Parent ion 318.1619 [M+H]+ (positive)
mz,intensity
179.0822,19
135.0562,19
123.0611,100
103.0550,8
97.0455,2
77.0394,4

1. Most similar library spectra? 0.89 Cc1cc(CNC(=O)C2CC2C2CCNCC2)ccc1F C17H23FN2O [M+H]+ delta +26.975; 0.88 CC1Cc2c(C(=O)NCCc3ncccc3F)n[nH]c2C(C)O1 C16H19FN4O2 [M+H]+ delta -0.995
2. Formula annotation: C17H20FN3O2
3. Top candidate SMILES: Cc1ccc(F)c(CNC(=O)c2n[nH]c3c2CC(C)OC3C)c1
4. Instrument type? Bruker timsTOF Pro 2
5. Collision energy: 40 eV
6. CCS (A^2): 176.4
